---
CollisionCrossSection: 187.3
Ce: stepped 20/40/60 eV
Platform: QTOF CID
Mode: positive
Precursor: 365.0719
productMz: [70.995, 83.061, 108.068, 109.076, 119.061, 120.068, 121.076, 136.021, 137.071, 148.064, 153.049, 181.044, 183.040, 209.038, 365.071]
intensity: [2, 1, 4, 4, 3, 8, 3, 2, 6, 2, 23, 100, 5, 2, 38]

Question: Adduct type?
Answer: [M+H]+
Question: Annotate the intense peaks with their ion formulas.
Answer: 137.071 C7H9N2O+
Question: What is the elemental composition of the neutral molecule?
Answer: C15H13FN4O4S
Question: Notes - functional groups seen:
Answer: amide; lactam; nitro; benzene ring; thiazole; aryl fluoride
Question: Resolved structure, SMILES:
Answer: O=C(Cc1csc(N2CCCC2=O)n1)Nc1ccc(F)c([N+](=O)[O-])c1
